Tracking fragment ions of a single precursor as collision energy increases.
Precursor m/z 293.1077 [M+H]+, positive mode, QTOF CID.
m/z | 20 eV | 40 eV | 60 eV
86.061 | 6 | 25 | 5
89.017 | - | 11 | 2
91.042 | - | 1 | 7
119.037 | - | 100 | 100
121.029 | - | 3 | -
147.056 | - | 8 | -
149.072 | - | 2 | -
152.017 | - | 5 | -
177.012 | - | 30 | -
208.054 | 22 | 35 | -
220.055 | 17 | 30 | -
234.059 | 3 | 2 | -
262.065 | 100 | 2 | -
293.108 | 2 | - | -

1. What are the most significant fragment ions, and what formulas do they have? 262.065 C12H12N3O2S+; 220.055 C10H10N3OS+; 208.054 C9H10N3OS+; 177.012 C8H5N2OS+; 86.061 C4H8NO+
2. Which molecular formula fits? C13H16N4O2S
3. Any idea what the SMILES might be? CNC(=O)CCN(C)c1nnc(-c2ccc(O)cc2)s1
